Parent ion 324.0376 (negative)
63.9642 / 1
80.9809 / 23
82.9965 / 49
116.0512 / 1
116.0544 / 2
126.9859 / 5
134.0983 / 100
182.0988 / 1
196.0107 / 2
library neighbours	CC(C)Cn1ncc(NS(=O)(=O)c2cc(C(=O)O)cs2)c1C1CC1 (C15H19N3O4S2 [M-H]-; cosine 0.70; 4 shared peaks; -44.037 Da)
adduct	[M-H]-
formula	C14H15NO4S2
fragments	134.0983 C9H12N-, 82.9965 C4H3S-, 80.9809 C4HS-
smiles	CC(C)c1ccccc1NS(=O)(=O)c1cc(C(=O)O)cs1
instrument	Bruker timsTOF Pro 2
collision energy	60 eV
ccs	171.4
